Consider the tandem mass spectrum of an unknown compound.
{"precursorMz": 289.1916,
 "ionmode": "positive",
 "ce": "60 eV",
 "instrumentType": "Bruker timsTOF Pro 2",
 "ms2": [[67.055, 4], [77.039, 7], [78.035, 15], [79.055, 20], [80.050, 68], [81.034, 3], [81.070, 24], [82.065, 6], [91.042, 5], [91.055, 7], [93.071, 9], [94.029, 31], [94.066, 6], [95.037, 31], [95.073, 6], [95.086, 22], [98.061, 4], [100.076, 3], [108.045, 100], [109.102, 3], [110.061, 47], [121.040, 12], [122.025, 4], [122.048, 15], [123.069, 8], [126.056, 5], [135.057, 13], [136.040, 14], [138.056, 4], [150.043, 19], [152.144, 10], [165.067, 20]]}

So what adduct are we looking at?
[M+H]+
What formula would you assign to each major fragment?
110.061 C6H8NO+; 108.045 C6H6NO+; 95.037 C5H5NO+; 94.029 C5H4NO+; 80.050 C5H6N+
Looking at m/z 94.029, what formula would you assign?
C5H4NO+
Fragment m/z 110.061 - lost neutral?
C11H17NO
Which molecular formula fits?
C17H24N2O2
Proposed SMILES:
Cn1c(C(=O)N2CCC(CC3CCCC3)C2)cccc1=O
